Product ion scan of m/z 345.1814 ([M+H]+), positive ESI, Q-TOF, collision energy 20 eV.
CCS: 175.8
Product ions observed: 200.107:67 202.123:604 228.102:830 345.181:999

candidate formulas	C19H30ClFS (+0.1 ppm), C19H24N2O4 (+1.5 ppm), C17H26F2N2OS (+2.1 ppm), C14H25ClN6O2 (+4.0 ppm), C13H25N6O3P (+4.5 ppm); 52 CHNOPSFCl formulas within 10 ppm
formula	C19H24N2O4
fragments	228.102 C14H14NO2+; 202.123 C13H16NO+; 200.107 C13H14NO+
groups	methoxy; urea; benzene ring; piperidine
smiles	COC1COCC1NC(=O)N1CCCC2(C=Cc3ccccc3O2)C1
